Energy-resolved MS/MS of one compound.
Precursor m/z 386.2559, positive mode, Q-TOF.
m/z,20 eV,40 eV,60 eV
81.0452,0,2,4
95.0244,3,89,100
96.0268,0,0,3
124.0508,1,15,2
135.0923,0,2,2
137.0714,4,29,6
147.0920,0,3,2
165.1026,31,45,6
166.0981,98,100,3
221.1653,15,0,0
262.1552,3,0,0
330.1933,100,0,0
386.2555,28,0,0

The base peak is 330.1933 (C17H24N5O2+) when the collision energy is low and 95.0244 (C4H3N2O+) when it is high.
Ionized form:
[M+H]+
Which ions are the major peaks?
330.1933 C17H24N5O2+; 221.1653 C13H21N2O+; 166.0981 C8H12N3O+; 165.1026 C9H13N2O+; 137.0714 C7H9N2O+; 124.0508 C5H6N3O+; 95.0244 C4H3N2O+
What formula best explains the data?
C21H31N5O2
What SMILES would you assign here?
C1N(C(=O)c2ccnn2CCC)C(c2cnn(C(C)(C)C)c2)C12CCOCC2
